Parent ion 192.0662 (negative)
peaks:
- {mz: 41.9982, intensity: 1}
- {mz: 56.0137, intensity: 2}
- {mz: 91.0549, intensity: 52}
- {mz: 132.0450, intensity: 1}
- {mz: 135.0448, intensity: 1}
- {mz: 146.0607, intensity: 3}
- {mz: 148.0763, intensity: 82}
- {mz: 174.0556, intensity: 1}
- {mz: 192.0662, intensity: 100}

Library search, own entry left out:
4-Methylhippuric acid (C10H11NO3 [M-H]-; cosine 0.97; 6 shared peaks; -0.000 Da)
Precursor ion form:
[M-H]-
Which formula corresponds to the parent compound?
C10H11NO3
Fragment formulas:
148.0763 C9H10NO-; 91.0549 C7H7-
What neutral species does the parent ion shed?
CO2 (carbon dioxide) to 148.0763
Assigned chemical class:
Benzenoids > Benzene and substituted derivatives > Benzoic acids and derivatives
Assigned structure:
C(=O)(NCC(=O)O)c1ccccc1C
Best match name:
2-Methylhippuric acid
Instrument:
Orbitrap ID-X, MSn scans merged into one pseudo-MS2
CE:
NCE 20/30/40/60 merged
